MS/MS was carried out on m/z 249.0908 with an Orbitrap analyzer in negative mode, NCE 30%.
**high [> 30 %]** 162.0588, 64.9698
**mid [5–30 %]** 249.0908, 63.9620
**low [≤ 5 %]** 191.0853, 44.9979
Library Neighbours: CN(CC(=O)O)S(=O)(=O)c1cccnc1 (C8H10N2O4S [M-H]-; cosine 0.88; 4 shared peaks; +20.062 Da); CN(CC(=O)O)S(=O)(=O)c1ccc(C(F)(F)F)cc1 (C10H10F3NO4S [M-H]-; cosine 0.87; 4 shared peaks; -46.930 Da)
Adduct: [M-H]-
Candidate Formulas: C10H11FN6O (+1.0 ppm), C9H18N2O4S (-2.6 ppm), C10H19FN2S2 (+2.8 ppm), C10H19O5P (+4.3 ppm); 10 CHNOPSFCl formulas within 5 ppm
Formula: C9H18N2O4S
Smiles: CC1CCCCN1S(=O)(=O)N(C)CC(=O)O
